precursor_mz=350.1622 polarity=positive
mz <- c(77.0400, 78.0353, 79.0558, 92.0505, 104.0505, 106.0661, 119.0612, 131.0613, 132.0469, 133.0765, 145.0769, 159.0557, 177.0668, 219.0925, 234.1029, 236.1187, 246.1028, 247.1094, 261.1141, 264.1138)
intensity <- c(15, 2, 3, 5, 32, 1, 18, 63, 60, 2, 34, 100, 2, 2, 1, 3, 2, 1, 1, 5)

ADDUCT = [M+H]+
CANDIDATE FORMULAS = C19H19N5O2 (+3.0 ppm), C11H20F5N5O2 (+3.5 ppm), C11H24ClN9S (-4.2 ppm), C13H24FN5O3S (-9.9 ppm); 53 CHNOPSFCl formulas within 10 ppm
FORMULA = C19H19N5O2
DIAGNOSTIC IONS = 77.0400 = phenyl
SMILES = Cc1ccn2cc(C(=O)Nc3ccccc3CN3CCNC3=O)nc2c1
INSTRUMENT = Bruker timsTOF Pro 2
COLLISION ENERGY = 60 eV
CCS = 182.7
